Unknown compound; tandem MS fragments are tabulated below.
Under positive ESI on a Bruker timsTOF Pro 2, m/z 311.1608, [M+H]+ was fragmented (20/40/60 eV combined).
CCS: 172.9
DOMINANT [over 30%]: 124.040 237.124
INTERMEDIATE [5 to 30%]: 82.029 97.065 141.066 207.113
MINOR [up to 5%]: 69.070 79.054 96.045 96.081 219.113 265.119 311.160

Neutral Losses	C3H6O2 (C3H6O2 (methyl acetate or propionic acid)) to 237.124
Formula	C15H22N2O5
Smiles	CCOC(=O)C(NC(=O)c1nc(C)oc1C)C1CCOCC1
